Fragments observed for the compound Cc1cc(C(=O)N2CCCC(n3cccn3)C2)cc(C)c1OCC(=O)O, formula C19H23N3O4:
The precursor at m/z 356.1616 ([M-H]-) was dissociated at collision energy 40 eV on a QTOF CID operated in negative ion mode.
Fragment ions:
Mz = [67.031, 230.119, 298.157];
abundance = [8, 24, 100];
assignment = ["C3H3N2-", "C14H16NO2-", "C17H20N3O2-"]
CCS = 182.6
